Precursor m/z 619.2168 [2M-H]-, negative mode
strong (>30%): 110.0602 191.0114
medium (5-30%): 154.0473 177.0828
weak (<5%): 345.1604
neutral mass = 310.1129
formula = C15H16F2N2O3
fragments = 177.0828 C10H10FN2-; 154.0473 C8H6F2N-; 110.0602 C6H8NO-
rdbe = 8
smiles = O=C(O)C1(C(=O)N2CCN(c3cc(F)ccc3F)CC2)CC1
name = 1-[4-(2,5-difluorophenyl)piperazine-1-carbonyl]cyclopropane-1-carboxylic acid
instrument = Bruker timsTOF Pro 2
collision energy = 60 eV
ccs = 243.0
